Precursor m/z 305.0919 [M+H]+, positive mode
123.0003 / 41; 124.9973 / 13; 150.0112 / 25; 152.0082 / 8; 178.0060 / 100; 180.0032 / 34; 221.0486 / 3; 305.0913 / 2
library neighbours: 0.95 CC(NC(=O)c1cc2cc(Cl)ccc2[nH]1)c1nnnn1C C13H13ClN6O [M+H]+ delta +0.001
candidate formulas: C13H13ClN6O (+2.3 ppm), C11H12N8OS (-2.8 ppm), C11H17N2O6P (+7.2 ppm); 65 CHNOPSFCl formulas within 10 ppm
formula: C13H13ClN6O
groups: amide; benzene ring; indole; aryl chloride
smiles: c12ccc(Cl)cc1[nH]c(C(=O)NC(C)c1nnnn1C)c2
instrument: Bruker timsTOF Pro 2
collision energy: stepped 20/40/60 eV
ccs: 174.6
